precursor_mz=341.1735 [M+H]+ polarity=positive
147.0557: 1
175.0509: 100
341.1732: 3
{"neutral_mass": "340.1648", "formula": "C17H20N6O2", "smiles": "Cn1c(=O)[nH]c2ccc(C(=O)N3CCC(Cn4cncn4)CC3)cc21", "instrument": "Bruker timsTOF Pro 2", "collision_energy": "20 eV", "ccs": "186.8"}
